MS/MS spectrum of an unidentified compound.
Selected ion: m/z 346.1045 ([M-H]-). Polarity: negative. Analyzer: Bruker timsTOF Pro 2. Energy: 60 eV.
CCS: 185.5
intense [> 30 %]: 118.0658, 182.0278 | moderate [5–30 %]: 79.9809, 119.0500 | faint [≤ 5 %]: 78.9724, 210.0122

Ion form [M-H]-; neutral M computed as 346.1045 + 1.0073 = 347.1118.
Formula: C14H19F2N3O3S, +0.7 ppm, RDBE 6 (one of 78 candidates at 10 ppm).
Formulas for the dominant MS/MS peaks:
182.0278 C8H8NO2S-, loss of C6H10F2N2O
118.0658 C8H8N-, loss of C6H10F2N2O3S
79.9809 H2NO2S-, loss of C14H16F2N2O
For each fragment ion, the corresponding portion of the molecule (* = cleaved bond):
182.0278 *C(C)c1cccc(S(N)(=O)=O)c1
118.0658 *NC(C)c1cccc(*)c1
79.9809 *S(N)(=O)=O
Spectrum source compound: CC(NC(=O)N1CCCC1C(F)F)c1cccc(S(N)(=O)=O)c1, C14H19F2N3O3S.
